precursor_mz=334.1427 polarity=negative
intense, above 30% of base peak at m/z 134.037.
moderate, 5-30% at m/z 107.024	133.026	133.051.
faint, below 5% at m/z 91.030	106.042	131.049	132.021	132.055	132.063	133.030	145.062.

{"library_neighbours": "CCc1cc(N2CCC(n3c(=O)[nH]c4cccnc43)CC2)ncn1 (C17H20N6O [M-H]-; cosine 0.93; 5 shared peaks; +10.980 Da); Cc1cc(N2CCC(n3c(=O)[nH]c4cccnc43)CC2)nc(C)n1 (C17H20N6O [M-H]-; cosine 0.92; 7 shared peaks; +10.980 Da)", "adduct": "[M-H]-", "candidate_formulas": "C10H23F2N3O7 (-1.3 ppm), C17H17N7O (+1.5 ppm), C11H24F3N3O3S (+2.8 ppm), C16H21N3O5 (+5.5 ppm), C17H22FN3OS (+9.6 ppm); 46 CHNOPSFCl formulas within 10 ppm", "formula": "C17H17N7O", "fragments": "134.037 C6H4N3O-, 133.051 C6H5N4-, 106.042 C5H4N3-", "smiles": "O=c1[nH]c2cccnc2n1C1CCN(c2ncnc3[nH]ccc23)CC1", "instrument": "Bruker timsTOF Pro 2", "collision_energy": "60 eV", "ccs": "185.8"}
